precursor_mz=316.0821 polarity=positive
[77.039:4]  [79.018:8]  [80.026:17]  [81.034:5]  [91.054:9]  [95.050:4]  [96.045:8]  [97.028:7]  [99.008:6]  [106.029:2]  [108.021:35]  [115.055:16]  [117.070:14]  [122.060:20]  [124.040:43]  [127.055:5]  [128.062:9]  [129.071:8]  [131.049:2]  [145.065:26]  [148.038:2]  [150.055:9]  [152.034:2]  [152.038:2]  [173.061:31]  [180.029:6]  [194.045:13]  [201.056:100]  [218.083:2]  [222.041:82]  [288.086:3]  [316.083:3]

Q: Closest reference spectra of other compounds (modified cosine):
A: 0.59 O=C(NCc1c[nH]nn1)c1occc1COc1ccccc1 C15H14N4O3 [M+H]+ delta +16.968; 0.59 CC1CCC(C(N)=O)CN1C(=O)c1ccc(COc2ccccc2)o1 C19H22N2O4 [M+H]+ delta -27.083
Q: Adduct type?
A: [M+H-NH3]+
Q: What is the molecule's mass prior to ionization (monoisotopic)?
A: 332.1008
Q: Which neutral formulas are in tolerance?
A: C12H12F4N6O (+1.5 ppm), C16H16N2O6 (+1.6 ppm), C17H17FN2O2S (+5.7 ppm), C16H19ClF2O3 (+6.9 ppm); 80 CHNOPSFCl formulas within 10 ppm
Q: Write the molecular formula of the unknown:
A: C16H16N2O6
Q: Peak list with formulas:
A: 222.041 C10H8NO5+, 201.056 C12H9O3+, 194.045 C9H8NO4+, 173.061 C11H9O2+, 145.065 C10H9O+, 124.040 C6H6NO2+, 108.021 C6H4O2+, 80.026 C5H4O+
Q: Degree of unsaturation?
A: 10
Q: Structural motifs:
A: carboxylic acid, amide, benzene ring, furan
Q: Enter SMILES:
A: NC(=O)CC(NC(=O)c1ccc(COc2ccccc2)o1)C(=O)O
Q: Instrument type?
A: Bruker timsTOF Pro 2
Q: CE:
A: stepped 20/40/60 eV
Q: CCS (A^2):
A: 172.1
